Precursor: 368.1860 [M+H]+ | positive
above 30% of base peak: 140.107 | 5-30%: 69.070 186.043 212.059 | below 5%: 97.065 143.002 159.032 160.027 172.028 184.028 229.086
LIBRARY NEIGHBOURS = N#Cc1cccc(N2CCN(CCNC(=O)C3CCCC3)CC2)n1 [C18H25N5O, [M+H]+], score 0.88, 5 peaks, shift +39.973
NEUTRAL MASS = 367.1775
CANDIDATE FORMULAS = C15H25N7O2S (-0.9 ppm), C10H25F4N7OS (+2.7 ppm), C17H26ClN5O2 (+3.3 ppm), C14H26FN3O7 (+8.8 ppm); 52 CHNOPSFCl formulas within 10 ppm
FORMULA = C17H26ClN5O2
GROUPS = amide; methoxy; tertiary amine; piperazine; pyrimidine; aryl chloride
SMILES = COc1ncc(Cl)c(N2CCN(CCNC(=O)C3CCCC3)CC2)n1
INSTRUMENT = Bruker timsTOF Pro 2
COLLISION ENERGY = 60 eV
CCS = 193.7
